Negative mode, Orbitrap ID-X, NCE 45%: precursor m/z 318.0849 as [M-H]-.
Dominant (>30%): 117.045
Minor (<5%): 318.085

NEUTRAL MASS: 319.0932
FORMULA: C16H12F3N3O
PRECURSOR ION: C16H11F3N3O-
SMILES: O=C(NCc1cccc(C(F)(F)F)c1)c1c[nH]c2ncccc12
NAME: N-{[3-(TRIFLUOROMETHYL)PHENYL]METHYL}-1H-PYRROLO[2,3-B]PYRIDINE-3-CARBOXAMIDE
